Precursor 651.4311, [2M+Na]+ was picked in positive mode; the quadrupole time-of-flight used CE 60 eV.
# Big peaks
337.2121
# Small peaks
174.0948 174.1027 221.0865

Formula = C17H26N6
Fragments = 337.2121 C17H26N6Na+
Smiles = C1CCCC(Cn2cccn2)N1Cc1nnc2n1CCCCC2
